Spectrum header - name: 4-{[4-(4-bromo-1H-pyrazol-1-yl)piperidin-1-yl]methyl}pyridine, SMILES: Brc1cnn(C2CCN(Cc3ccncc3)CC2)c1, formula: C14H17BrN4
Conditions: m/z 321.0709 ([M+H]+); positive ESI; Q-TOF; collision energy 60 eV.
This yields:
80.0505 / 100, 92.0502 / 88, 96.0815 / 13, 106.0659 / 22, 119.0617 / 11, 146.9556 / 15, 158.9562 / 23, 198.9869 / 29
